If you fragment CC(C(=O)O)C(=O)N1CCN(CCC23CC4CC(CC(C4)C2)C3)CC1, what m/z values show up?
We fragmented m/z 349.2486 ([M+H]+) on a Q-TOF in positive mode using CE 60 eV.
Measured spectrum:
249.233 (100, C16H29N2+), 135.117 (64, C10H15+), 107.086 (19, C8H11+), 93.070 (17, C7H9+), 206.191 (12, C14H24N+), 87.092 (11, C4H11N2+), 79.054 (10, C6H7+), 163.149 (9, C12H19+), 81.070 (8, C6H9+), 121.101 (7, C9H13+)
